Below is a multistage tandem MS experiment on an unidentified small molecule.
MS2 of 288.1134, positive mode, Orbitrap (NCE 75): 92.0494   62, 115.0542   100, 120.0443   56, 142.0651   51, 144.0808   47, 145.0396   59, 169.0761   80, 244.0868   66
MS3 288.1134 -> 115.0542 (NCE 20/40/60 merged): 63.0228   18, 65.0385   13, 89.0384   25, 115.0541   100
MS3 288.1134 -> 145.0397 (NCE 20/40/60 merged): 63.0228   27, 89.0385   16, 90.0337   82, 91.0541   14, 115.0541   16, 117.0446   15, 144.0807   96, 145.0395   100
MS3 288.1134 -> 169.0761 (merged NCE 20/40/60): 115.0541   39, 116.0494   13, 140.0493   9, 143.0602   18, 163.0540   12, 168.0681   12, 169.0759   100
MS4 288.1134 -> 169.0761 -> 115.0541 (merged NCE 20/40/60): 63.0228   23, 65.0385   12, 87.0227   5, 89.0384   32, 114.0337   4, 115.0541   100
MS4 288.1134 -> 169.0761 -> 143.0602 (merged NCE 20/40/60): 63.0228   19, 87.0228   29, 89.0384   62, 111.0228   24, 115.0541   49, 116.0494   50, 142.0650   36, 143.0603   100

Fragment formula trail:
C18H14N3O+ -(C9H7N3O)-> C9H7+
C18H14N3O+ -(C10H9N)-> C8H5N2O+
{"adduct": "[M+H]+", "formula": "C18H13N3O", "smiles": "O=c1c2ccccc2nc2n1CCc1c-2[nH]c2ccccc12", "name": "Rutaecarpine", "main_family": "Rutaceae"}
